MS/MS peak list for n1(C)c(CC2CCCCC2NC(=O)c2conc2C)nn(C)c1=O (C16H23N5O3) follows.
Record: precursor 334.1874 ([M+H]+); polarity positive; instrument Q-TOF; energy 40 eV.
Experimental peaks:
m/z (Th),norm. int.
126.0666,1.00
208.1448,0.25
81.0705,0.08
82.0293,0.07
127.0649,0.07
128.0824,0.07
110.0241,0.06
140.0822,0.03
Collision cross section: 181.9
